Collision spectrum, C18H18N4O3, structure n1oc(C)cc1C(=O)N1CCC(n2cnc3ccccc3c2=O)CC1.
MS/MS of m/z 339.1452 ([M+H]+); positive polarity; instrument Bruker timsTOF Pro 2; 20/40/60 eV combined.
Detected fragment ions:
idx,m/z,intensité %,attribution
1,67.054,2,C5H7+
2,82.065,5,C5H8N+
3,84.080,5,C5H10N+
4,92.049,4,C6H6N+
5,96.044,5,C5H6NO+
6,104.049,3,
7,110.024,59,C5H4NO2+
8,110.060,8,C6H8NO+
9,120.045,4,
10,130.029,6,C8H4NO+
11,139.051,25,C6H7N2O2+
12,147.056,100,C8H7N2O+
13,151.087,2,C8H11N2O+
14,191.082,4,C10H11N2O2+
15,193.098,43,C10H13N2O2+
16,339.146,40,C18H19N4O3+
